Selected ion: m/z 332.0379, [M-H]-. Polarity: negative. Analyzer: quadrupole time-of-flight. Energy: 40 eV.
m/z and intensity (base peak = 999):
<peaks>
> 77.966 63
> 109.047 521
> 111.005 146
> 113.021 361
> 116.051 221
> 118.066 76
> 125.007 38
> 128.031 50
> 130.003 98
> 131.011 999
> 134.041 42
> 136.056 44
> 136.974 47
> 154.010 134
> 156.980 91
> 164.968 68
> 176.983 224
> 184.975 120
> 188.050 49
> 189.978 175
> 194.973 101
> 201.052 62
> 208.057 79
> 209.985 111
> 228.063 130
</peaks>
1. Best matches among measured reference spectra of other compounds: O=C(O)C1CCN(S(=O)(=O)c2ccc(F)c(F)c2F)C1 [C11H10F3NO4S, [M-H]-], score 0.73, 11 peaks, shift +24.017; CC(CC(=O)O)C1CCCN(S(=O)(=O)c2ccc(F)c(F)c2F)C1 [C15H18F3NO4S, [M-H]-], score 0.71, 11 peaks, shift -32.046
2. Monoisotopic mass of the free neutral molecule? 333.0447
3. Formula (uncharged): C14H11F4NO2S
4. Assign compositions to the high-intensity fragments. 176.983 C6H3F2O2S-; 131.011 C6H2F3-; 113.021 C6H3F2-
5. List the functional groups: sulfonamide, benzene ring, aryl fluoride
6. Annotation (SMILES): O=S(=O)(NCCc1ccccc1F)c1ccc(F)c(F)c1F
7. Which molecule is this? 2,3,4-trifluoro-N-[2-(2-fluorophenyl)ethyl]benzene-1-sulfonamide
